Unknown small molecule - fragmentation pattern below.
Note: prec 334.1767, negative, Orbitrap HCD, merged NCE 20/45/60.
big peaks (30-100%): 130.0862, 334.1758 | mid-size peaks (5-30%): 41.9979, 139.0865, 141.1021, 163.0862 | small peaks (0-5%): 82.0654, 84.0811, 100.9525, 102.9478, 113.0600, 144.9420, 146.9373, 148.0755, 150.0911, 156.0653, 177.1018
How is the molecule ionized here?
[M-H]-
What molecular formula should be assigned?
C17H25N3O4
Report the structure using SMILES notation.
CC(C)CC(NC(=O)Cn1nc2c(cc1=O)CCCCC2)C(=O)O
